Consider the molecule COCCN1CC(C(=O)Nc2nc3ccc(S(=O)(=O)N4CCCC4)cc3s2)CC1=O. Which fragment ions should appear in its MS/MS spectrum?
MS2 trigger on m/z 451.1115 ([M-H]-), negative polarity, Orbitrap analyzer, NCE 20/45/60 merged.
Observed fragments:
     Mass      Int.
===================
  57.9753         2
 119.0249         4
 147.0197        16
 148.0098        78
 149.0177         5
 150.9969        13
 164.0047         8
 178.9918         5
 179.9995         7
 211.9716         5
 282.0374       100
 317.0836        46
 320.0709         7
 349.0735         4
 451.1118        70
